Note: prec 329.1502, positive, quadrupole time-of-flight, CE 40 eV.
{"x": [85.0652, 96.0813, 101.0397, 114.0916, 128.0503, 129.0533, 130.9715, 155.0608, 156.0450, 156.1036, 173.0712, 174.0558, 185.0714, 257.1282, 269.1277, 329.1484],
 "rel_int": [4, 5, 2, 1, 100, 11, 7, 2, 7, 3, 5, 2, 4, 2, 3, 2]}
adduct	[M+H]+
neutral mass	328.1423
precursor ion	C18H21N2O4+
fragments	185.0714 C11H9N2O+; 173.0712 C10H9N2O+; 156.0450 C10H6NO+; 128.0503 C9H6N+; 96.0813 C6H10N+
formula	C18H20N2O4
rdbe	10
groups	carboxylic acid, amide, benzene ring, pyridine
smiles	O=C(O)CCN(CC1CCCO1)C(=O)c1nccc2ccccc12
